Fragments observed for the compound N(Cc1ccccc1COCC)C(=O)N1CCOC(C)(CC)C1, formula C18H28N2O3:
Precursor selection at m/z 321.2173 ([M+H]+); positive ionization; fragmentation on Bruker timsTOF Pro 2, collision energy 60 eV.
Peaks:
69.071 39
70.030 633
77.040 359
79.055 263
87.082 129
88.040 266
91.055 432
93.070 98
103.055 272
105.071 999
114.092 28
117.058 144
118.066 239
119.050 147
120.081 39
128.050 38
130.124 43
146.060 82
